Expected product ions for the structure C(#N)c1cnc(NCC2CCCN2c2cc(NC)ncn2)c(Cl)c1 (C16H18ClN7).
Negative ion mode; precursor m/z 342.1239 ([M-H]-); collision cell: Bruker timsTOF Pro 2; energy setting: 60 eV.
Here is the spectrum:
<x>89.0151 116.0250 123.0673 143.0615 152.0019</x>
<relInt>8 100 4 3 34</relInt>
<ann>"C5HN2-" "C6H2N3-" "C5H7N4-" "C9H7N2-" "C6H3ClN3-"</ann>
CCS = 181.3
